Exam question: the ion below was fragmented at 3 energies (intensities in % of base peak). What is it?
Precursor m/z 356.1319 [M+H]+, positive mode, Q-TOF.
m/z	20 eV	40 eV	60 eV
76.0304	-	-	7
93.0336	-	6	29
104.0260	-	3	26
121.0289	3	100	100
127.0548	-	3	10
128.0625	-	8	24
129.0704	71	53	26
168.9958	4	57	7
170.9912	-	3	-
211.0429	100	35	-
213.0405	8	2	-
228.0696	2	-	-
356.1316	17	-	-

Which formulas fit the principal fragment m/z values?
211.0429 C10H11O3S+; 168.9958 C7H5O3S+; 129.0704 C10H9+; 128.0625 C10H8+; 127.0548 C10H7+; 104.0260 C7H4O+
Assigned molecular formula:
C20H21NO3S
Elucidated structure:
CC(C)S(=O)(=O)c1ccc(C(=O)NC2C3Cc4ccccc4C32)cc1
